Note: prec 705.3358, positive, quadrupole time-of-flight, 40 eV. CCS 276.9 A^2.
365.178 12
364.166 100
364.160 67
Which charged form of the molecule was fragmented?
[2M+Na]+
What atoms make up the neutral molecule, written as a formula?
C19H23N3O3
Write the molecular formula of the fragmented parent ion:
C38H46N6NaO6+
Index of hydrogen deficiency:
10
